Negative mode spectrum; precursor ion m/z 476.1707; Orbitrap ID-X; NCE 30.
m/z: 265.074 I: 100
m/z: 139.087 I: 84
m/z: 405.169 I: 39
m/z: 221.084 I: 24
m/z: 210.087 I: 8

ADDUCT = [M-H]-
FORMULA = C22H28ClN5O5
CLASS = Hybrid peptides
SMILES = CC(C)(C)C(NC(=O)c1ccc(N)c(Cl)c1)C(=O)N1CCCC1C(=O)NC(C#N)CC(=O)O
